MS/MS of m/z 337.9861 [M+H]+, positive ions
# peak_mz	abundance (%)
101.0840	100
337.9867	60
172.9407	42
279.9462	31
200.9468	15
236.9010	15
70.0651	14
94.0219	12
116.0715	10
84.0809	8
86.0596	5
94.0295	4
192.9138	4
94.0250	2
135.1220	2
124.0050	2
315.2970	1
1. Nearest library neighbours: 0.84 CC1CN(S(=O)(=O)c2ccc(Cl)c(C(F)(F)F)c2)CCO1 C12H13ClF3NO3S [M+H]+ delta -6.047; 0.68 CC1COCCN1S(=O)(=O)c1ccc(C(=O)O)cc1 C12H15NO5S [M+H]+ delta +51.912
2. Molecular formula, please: C11H13BrFNO3S
3. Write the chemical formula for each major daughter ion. 279.9462 C8H8BrFNO2S+; 172.9407 C6H3BrF+; 101.0840 C5H11NO+; 94.0219 C6H3F+; 70.0651 C4H8N+
4. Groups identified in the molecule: sulfonamide; benzene ring; morpholine; aryl fluoride; aryl bromide
5. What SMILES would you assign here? O1CCN(S(=O)(=O)c2ccc(F)c(Br)c2)CC1C
6. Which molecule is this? 4-(3-bromo-4-fluorobenzenesulfonyl)-2-methylmorpholine
7. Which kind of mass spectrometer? Bruker timsTOF Pro 2
8. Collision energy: stepped 20/40/60 eV
9. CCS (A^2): 160.5
